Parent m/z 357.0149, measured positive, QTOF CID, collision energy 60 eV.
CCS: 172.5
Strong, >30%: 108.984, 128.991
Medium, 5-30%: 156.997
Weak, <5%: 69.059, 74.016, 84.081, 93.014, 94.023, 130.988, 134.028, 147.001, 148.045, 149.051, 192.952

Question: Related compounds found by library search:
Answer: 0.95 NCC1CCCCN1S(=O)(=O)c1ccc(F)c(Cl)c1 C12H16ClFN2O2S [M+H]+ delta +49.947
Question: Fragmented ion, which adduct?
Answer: [M+H]+
Question: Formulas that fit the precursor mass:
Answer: C9H8ClF3N6O2S (+1.7 ppm), C11H14ClFN2O4S2 (+2.4 ppm), C12H13Cl2F2N2O2P (+4.6 ppm), C10H6F5N4O3P (-6.0 ppm), C18H7F2O4P (+7.4 ppm); 168 CHNOPSFCl formulas within 10 ppm
Question: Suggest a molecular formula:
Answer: C11H14ClFN2O4S2
Question: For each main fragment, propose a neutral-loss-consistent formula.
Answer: 128.991 C6H3ClF+, 108.984 C6H2Cl+, 84.081 C5H10N+
Question: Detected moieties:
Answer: sulfonamide; benzene ring; aryl fluoride; aryl chloride
Question: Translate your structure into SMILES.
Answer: O=S(=O)(NCCN1CCCS1(=O)=O)c1cccc(Cl)c1F
